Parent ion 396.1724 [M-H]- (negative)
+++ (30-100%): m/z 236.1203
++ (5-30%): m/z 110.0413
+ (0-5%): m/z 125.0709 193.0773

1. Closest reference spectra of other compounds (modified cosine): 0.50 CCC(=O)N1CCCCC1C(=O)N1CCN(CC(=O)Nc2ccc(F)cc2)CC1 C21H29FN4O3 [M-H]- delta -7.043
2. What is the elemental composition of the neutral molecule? C22H24FN3O3
3. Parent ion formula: C22H23FN3O3-
4. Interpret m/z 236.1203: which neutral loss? C10H8O2
5. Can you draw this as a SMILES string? C1CN(CC(=O)Nc2ccc(F)cc2)CCN1C(=O)Cc1ccc2c(c1)CCO2
6. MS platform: Bruker timsTOF Pro 2
7. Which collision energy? 40 eV
8. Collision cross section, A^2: 189.6
